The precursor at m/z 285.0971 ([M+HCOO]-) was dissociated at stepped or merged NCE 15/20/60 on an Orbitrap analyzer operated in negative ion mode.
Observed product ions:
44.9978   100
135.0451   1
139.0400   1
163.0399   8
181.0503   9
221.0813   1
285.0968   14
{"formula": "C12H16O5", "np_class": "Terpenoids; Meroterpenoids", "smiles": "CC(C)(O)C1OC1C1=CC(=O)C2(C)OC2C1O", "name": "Acremine I", "reported_from": "Acremonium byssoides"}
